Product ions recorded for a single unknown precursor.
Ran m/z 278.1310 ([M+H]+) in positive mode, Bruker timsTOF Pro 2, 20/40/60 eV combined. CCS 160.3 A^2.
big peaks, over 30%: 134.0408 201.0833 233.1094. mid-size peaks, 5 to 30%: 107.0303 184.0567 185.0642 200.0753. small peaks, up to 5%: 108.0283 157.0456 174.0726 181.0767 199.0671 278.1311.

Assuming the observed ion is [M+H]+, M is 278.1310 - 1.0073 = 277.1237 Da.
Mass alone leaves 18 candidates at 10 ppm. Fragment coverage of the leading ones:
C15H20NO2P +2.0 ppm, 63%
C14H16FN3O2 +3.9 ppm, 87%
C11H20FN3O2S -8.3 ppm, 39%
C9H14F3N7 -9.2 ppm, 41%
C7H13F2N9O +9.4 ppm, 59%
Evidence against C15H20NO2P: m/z 134.0408 is matched only by C8H5FN+ from C14H16FN3O2.
C14H16FN3O2 is favoured by the fragmentation data (+3.9 ppm; RDBE 8).
Fragments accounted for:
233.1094 C13H14FN2O+, loss of formamide (or NH3 + CO) (CH3NO)
201.0833 C12H10FN2+, loss of C2H7NO2
200.0753 C12H9FN2+, loss of C2H8NO2
199.0671 C12H8FN2+, loss of C2H9NO2
185.0642 C12H8FN+, loss of C2H9N2O2
184.0567 C12H7FN+, loss of C2H10N2O2
134.0408 C8H5FN+, loss of C6H12N2O2
107.0303 C7H4F+, loss of C7H13N3O2
Fragment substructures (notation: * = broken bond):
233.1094 *C1CC(OC)CN1Cc1cc(F)ccc1C#N
201.0833 *C1CC(*)N(Cc2cc(F)ccc2C#N)C1
200.0753 *C1CC(*)N(Cc2cc(F)ccc2C#N)C1
199.0671 *C1CC(*)N(Cc2cc(F)ccc2C#N)C1
Match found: C14H16FN3O2 / COC1CC(C(N)=O)N(Cc2cc(F)ccc2C#N)C1
